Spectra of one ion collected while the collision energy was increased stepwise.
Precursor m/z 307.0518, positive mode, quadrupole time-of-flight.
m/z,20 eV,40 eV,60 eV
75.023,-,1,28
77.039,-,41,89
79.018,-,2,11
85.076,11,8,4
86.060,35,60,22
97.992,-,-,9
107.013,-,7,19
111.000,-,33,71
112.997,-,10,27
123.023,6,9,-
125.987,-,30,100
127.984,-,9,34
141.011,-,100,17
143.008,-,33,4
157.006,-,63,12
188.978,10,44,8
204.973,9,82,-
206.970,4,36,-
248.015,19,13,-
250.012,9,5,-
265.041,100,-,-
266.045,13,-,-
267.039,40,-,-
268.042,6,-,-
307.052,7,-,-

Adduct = [M+H]+
Fragments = 265.041 C9H14ClN2O3S+, 248.015 C9H11ClNO3S+, 204.973 C7H6ClO3S+, 188.978 C7H6ClO2S+, 141.011 C7H6ClO+, 111.000 C6H4Cl+, 86.060 C4H8NO+, 85.076 C4H9N2+
Formula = C11H15ClN2O4S
Smiles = COc1ccc(S(=O)(=O)NCCNC(C)=O)cc1Cl
Name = N-[2-(3-chloro-4-methoxybenzenesulfonamido)ethyl]acetamide
